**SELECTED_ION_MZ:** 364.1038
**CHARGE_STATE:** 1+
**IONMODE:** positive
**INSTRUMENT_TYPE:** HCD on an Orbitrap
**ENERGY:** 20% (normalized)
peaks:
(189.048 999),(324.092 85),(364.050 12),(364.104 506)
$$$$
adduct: [M+H]+
neutral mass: 363.0965
formula: C16H15F2N5OS
groups: amide, pyridine, pyrazole, thiazole
smiles: Cn1ncc(C(=O)NCCc2nc(-c3ccccn3)cs2)c1C(F)F
